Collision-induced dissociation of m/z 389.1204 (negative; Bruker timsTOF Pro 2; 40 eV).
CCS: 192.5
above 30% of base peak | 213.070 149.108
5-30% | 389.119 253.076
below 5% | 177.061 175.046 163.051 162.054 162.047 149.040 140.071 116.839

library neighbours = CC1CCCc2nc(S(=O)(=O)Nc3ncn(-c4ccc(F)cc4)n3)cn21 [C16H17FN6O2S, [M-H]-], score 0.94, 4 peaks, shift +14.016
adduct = [M-H]-
formula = C17H19FN6O2S
precursor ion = C17H18FN6O2S-
fragments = 213.070 C9H13N2O2S-, 162.047 C8H5FN3-, 149.108 C9H13N2-
smiles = CCc1nc(S(=O)(=O)Nc2ncn(-c3ccc(F)cc3)n2)cn1CC1CC1
